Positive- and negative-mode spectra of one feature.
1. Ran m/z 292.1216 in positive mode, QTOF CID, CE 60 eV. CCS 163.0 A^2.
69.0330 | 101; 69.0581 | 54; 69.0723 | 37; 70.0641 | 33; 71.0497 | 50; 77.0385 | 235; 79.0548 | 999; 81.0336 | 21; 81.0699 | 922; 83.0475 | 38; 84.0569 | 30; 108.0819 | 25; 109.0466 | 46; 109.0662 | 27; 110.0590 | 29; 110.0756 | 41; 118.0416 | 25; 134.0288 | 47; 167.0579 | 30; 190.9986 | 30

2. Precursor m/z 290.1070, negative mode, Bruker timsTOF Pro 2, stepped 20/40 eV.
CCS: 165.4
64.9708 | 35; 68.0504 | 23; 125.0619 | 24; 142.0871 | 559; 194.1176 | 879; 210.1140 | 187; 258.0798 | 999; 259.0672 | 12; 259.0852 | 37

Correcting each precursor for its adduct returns 291.1143 from 292.1216 as [M+H]+, 291.1143 from 290.1070 as [M-H]-.
Q: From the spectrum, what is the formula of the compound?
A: C12H21NO5S
Q: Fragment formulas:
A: from the [M-H]- precursor, 258.0798 C11H16NO4S-, 210.1140 C11H16NO3-, 194.1176 C11H16NO2-, 142.0871 C7H12NO2-, 64.9708 HO2S-
Q: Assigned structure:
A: COC1CS(=O)(=O)CC1NC(=O)C1CCOC(C)C1
